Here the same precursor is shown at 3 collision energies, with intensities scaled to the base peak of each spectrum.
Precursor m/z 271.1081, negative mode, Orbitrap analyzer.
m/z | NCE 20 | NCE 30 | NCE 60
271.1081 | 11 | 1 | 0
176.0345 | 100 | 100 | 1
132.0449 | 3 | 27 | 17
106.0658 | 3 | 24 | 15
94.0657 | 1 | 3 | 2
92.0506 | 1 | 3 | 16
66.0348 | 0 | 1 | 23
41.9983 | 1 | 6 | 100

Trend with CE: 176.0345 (C9H6NO3-) dominant early, 41.9983 (CNO-) dominant late.
1. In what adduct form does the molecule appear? [M-H]-
2. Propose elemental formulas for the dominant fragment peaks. 176.0345 C9H6NO3-, 132.0449 C8H6NO-, 106.0658 C7H8N-, 92.0506 C6H6N-, 66.0348 C4H4N-, 41.9983 CNO-
3. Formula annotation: C15H16N2O3
4. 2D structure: Cc1ccc(C(=O)O)cc1NC(=O)C1(C#N)CCCC1
